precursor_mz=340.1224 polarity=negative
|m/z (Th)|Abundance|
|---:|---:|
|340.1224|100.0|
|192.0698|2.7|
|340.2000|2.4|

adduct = [M-H]-
formula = C16H23NO5S
smiles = O=S(=O)(NC(=O)C1CCCOCC1)c1ccc(OC)c(C)c1C
instrument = Orbitrap ID-X
collision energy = NCE 20%
